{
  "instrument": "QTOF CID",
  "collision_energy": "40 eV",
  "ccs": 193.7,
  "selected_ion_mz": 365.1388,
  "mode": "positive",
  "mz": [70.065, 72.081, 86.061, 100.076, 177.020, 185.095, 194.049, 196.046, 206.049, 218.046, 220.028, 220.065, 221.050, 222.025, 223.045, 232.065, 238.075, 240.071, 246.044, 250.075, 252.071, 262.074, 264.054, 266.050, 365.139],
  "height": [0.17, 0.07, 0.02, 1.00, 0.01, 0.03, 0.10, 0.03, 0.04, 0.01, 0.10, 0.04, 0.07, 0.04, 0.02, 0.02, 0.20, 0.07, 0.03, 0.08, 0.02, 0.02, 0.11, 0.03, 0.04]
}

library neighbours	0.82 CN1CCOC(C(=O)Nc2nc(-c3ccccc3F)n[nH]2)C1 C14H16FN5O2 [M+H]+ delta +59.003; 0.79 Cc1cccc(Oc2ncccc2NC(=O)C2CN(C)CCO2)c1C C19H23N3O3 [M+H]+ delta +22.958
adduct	[M+H]+
neutral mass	364.1302
candidate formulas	C14H22ClFN4O4 (+0.4 ppm), C17H21ClN4O3 (+3.6 ppm), C13H27F2O5PS (+8.3 ppm); 108 CHNOPSFCl formulas within 10 ppm
formula	C17H21ClN4O3
fragments	238.075 C11H13ClN3O+; 100.076 C5H10NO+; 70.065 C4H8N+
diagnostic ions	100.076 = methylene-morpholinium
smiles	O1CCN(C)CC1C(=O)Nc1cc(-c2ccc(Cl)cc2)nn1CCO
name	N-[3-(4-chlorophenyl)-1-(2-hydroxyethyl)-1H-pyrazol-5-yl]-4-methylmorpholine-2-carboxamide
